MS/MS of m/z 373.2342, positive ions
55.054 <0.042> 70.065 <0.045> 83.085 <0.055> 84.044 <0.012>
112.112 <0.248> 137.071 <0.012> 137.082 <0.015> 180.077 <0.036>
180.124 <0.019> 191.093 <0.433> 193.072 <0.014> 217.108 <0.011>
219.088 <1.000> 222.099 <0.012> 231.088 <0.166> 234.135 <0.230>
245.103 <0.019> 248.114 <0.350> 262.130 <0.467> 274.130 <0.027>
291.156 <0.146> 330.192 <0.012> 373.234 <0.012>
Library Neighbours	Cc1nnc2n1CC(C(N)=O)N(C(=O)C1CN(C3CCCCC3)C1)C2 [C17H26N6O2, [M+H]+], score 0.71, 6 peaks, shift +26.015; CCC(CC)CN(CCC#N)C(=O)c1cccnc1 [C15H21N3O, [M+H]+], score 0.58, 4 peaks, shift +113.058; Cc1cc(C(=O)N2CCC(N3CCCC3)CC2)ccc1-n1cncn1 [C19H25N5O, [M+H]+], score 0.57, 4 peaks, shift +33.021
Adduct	[M+H]+
Neutral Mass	372.2274
Candidate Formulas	C11H32N8O4S (+0.5 ppm), C19H28N6O2 (-1.2 ppm), C13H33ClN6O4 (+4.7 ppm); 24 CHNOPSFCl formulas within 5 ppm
Formula	C19H28N6O2
Smiles	O=C(Nc1cnc(N2CCNCC2)nc1)C1CC(=O)N(C2CCCCC2)C1
Instrument	Orbitrap ID-X
Collision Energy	45% (normalized)
